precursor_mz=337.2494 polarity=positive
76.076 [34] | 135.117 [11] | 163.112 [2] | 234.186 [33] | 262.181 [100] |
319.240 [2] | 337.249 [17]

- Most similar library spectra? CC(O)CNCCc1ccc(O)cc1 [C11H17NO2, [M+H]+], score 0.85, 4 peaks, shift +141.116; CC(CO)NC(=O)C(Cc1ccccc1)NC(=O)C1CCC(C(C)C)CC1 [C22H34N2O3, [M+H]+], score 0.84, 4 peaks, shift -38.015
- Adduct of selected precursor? [M+H]+
- Exact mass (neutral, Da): 336.2413
- Molecular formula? C19H32N2O3
- Major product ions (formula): 262.181 C16H24NO2+; 234.186 C15H24NO+; 135.117 C10H15+; 76.076 C3H10NO+
- Functional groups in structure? amide, alcohol
- SMILES: CC(C)C(NC(=O)C12CC3CC(CC(C3)C1)C2)C(=O)NCCCO
- MS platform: Bruker timsTOF Pro 2
- Energy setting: 20 eV
- Collision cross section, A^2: 186.7
